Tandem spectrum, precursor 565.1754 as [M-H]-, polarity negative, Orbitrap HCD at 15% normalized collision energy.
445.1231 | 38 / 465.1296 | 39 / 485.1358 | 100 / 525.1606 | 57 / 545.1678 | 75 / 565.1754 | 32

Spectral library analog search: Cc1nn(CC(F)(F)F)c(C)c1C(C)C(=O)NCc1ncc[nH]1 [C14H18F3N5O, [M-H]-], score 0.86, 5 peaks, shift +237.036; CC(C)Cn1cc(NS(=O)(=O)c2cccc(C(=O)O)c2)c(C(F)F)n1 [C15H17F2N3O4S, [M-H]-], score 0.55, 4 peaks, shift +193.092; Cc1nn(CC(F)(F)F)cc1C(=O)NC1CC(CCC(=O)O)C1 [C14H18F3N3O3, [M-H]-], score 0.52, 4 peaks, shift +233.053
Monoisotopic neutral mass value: 566.1824
Suggest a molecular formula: C27H25F3N8OS
What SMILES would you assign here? N#Cc1cc2cc(CN3CCC(Nc4ncnc5sc(CC(F)(F)F)cc45)CC3)c(O)cc2n1Cc1cn[nH]c1
